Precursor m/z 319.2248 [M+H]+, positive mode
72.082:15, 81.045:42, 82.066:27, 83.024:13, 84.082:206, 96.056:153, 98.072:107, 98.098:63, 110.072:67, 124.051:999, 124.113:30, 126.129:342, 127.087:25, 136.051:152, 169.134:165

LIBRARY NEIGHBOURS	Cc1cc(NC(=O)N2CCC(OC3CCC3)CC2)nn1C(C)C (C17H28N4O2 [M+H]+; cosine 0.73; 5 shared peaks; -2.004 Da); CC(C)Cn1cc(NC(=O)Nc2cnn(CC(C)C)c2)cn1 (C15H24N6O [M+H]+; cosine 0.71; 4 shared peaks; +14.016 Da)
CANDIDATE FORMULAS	C18H29F3O (+1.5 ppm), C16H26N6O (+2.2 ppm), C16H34N2S2 (+3.7 ppm), C15H30N2O5 (+6.4 ppm), C13H30N6OS (-8.3 ppm); 14 CHNOPSFCl formulas within 10 ppm
FORMULA	C16H26N6O
SMILES	CCCN1CCC(NC(=O)Nc2cc(C)n(CCC#N)n2)CC1
INSTRUMENT	Bruker timsTOF Pro 2
COLLISION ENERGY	60 eV
CCS	177.1
